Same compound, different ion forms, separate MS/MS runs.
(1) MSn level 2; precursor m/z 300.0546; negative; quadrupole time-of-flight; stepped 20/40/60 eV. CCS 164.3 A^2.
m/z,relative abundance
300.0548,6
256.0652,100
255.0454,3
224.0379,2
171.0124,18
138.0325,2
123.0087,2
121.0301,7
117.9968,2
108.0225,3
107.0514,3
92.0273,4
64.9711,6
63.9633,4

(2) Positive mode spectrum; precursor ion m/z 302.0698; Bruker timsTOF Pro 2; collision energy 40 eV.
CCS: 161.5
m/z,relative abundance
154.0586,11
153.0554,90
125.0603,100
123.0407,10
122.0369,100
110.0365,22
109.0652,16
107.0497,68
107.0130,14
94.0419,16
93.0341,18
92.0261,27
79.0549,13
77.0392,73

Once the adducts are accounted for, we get 301.0619 from 300.0546 as [M-H]-, 301.0625 from 302.0698 as [M+H]+.
Question: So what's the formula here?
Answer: C12H15NO6S
Question: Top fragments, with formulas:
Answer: from the [M-H]- precursor, 256.0652 C11H14NO4S-, 171.0124 C7H7O3S-, 121.0301 C7H5O2-, 92.0273 C6H4O-, 64.9711 HO2S-
Question: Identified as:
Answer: 1-(2,4-dimethoxybenzenesulfonyl)azetidine-3-carboxylic acid
Question: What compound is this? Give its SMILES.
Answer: COc1ccc(S(=O)(=O)N2CC(C(=O)O)C2)c(OC)c1
